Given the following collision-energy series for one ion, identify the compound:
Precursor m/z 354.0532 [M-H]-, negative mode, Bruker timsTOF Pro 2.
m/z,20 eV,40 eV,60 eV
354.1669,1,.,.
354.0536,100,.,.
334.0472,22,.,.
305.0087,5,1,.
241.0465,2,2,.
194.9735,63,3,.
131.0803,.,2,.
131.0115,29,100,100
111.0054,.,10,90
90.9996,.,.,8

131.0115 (C6H2F3-) becomes the base peak at high energy, while 354.0536 (C15H11F3N3O2S-) holds that role at low energy.
{"formula": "C15H12F3N3O2S", "name": "N-[5-cyano-2-(ethylamino)phenyl]-2,3,4-trifluorobenzene-1-sulfonamide", "smiles": "CCNc1ccc(C#N)cc1NS(=O)(=O)c1ccc(F)c(F)c1F"}
